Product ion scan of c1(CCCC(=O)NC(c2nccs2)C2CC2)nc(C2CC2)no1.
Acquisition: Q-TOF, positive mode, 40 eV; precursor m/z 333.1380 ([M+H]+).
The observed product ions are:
BEGIN PEAKS
83.061,0.03 = C4H7N2+
94.065,0.02 = C6H8N+
98.006,0.05 = C4H4NS+
105.057,0.04 = C7H7N+
111.027,0.02
123.014,0.33 = C6H5NS+
136.022,0.44 = C7H6NS+
138.038,1.00 = C7H8NS+
140.034,0.06
END PEAKS
